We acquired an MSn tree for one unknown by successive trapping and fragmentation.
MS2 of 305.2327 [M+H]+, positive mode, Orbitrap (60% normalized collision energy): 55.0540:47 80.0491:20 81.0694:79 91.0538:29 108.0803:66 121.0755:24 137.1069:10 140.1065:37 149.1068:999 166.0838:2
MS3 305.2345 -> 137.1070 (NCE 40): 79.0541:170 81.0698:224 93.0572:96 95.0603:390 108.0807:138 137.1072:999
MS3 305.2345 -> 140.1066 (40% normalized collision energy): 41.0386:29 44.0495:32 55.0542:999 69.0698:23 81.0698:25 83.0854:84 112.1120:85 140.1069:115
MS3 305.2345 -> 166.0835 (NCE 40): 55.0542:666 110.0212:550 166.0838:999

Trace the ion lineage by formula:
C17H29N4O+ -(C9H16N2O)-> C8H13N2+
C17H29N4O+ -(C9H15N3)-> C8H14NO+
Question: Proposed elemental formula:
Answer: C17H28N4O
Question: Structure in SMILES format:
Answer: Cc1nc(CNC(=O)C2CCN(C)C(C)C2)c2n1CCCC2
